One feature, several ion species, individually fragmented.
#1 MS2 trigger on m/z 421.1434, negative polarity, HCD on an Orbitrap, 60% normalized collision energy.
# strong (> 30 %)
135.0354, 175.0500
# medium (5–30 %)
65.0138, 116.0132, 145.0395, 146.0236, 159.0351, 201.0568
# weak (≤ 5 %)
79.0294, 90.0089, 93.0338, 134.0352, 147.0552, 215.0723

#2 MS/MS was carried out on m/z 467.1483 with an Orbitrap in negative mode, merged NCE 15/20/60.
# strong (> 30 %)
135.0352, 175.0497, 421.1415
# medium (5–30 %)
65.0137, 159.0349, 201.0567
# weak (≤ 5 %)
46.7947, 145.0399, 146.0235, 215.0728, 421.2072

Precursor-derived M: 422.1507 from 421.1434 as [M-H]-; 422.1501 from 467.1483 as [M+HCOO]-.
formula: C21H19FN6O3
fragments: from the [M-H]- precursor, 175.0500 C7H5N5O-, 147.0552 C6H5N5-
smiles: OCCNc1nc(NCc2ccc3c(c2)OCO3)nc2c1cnn2-c1ccc(F)cc1
